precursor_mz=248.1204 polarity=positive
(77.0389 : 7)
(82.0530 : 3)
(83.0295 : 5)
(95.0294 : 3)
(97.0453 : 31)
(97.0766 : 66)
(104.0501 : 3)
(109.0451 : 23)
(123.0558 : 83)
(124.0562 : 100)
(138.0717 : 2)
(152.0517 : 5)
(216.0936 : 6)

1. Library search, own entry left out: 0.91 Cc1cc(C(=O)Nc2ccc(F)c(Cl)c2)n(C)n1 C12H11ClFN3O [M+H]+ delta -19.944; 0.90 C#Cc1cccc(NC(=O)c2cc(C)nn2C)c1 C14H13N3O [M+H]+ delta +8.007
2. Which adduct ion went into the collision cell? [M+H]+
3. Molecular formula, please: C13H14FN3O
4. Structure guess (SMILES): Cc1cc(C(=O)Nc2ccc(C)c(F)c2)n(C)n1
5. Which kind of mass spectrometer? Bruker timsTOF Pro 2
6. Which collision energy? 40 eV
